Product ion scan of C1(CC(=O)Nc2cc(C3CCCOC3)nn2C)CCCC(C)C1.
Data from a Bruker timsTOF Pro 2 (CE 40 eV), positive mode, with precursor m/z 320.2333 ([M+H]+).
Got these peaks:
strong (>30%): 182.130
medium (5-30%): 320.233 164.119 152.119 110.072 98.072
weak (<5%): 302.223 248.176 147.092 136.087 112.087 111.117 95.086 69.070
CCS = 188.7
